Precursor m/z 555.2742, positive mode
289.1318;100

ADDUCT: [2M+Na]+
FORMULA: C17H18N2O
PRECURSOR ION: C34H36N4NaO2+
FRAGMENTS: 289.1318 C17H18N2NaO+
INSTRUMENT: Bruker timsTOF Pro 2
COLLISION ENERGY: 20 eV
CCS: 242.0
